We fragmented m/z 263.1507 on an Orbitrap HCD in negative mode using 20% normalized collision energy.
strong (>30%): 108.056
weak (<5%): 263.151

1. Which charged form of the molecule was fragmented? [M-H]-
2. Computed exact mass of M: 264.1586
3. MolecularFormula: C13H20N4O2
4. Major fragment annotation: 108.056 C5H6N3-
5. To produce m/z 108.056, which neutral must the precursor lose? C8H13NO2
6. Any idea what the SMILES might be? Cc1nccc(NC(=O)NC(C)C2CCOCC2)n1
